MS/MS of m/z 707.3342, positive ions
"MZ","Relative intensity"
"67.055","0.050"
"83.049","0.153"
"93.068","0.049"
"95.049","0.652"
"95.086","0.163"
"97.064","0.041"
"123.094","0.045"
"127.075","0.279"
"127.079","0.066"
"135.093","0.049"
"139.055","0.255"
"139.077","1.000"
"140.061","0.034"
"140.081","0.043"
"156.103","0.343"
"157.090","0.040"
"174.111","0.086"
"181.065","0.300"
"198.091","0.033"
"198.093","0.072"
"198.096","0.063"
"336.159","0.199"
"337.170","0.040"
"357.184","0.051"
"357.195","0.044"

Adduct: [2M+H]+
Formula: C18H24FNO5
Groups: carboxylic acid; amide; methoxy; benzene ring; aryl fluoride
Smiles: COc1ccc(CCC(=O)NCC(C(=O)O)C2CCOCC2)cc1F
Instrument: Bruker timsTOF Pro 2
Collision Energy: 60 eV
Ccs: 251.7
